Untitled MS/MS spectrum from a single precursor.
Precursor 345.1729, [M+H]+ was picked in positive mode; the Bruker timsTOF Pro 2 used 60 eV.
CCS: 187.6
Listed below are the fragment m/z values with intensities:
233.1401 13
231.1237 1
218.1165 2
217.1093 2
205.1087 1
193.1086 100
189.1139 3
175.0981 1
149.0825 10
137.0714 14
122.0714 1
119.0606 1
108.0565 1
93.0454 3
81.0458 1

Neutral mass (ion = [M+H]+): 345.1729 - 1.0073 = 344.1656 Da.
54 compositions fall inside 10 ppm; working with C18H21FN4O2 (+2.2 ppm; RDBE 10).
Candidate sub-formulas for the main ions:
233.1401 C12H17N4O+, loss of C6H5FO
193.1086 C9H13N4O+, loss of C9H9FO
149.0825 C7H9N4+, loss of C11H13FO2
Substructures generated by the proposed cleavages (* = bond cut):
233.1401 *C1CCN(c2cc(N3CCOCC3)ncn2)C1
The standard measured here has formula C18H21FN4O2 and structure Fc1cccc(OC2CCN(c3cc(N4CCOCC4)ncn3)C2)c1.
